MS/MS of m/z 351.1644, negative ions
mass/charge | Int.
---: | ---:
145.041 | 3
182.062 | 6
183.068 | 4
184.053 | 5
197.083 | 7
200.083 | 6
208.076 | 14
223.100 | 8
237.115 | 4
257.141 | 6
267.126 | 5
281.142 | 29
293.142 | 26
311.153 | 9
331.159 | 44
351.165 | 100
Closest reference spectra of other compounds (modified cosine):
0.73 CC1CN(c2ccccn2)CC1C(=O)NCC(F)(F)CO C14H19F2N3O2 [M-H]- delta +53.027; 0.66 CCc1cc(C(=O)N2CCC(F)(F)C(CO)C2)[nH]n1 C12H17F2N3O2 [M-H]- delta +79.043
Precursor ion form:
[M-H]-
Molecular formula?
C17H22F2N4O2
Ion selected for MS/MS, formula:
C17H21F2N4O2-
Which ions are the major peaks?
331.159 C17H20FN4O2-, 311.153 C17H19N4O2-, 293.142 C14H18FN4O2-, 200.083 C11H10N3O-, 197.083 C11H9N4-
What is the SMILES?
C(O)C(F)(F)CNc1nc2ccccc2nc1N1CC(C)OC(C)C1
Which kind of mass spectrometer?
Bruker timsTOF Pro 2
CE:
stepped 20/40/60 eV
Collision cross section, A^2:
182.7
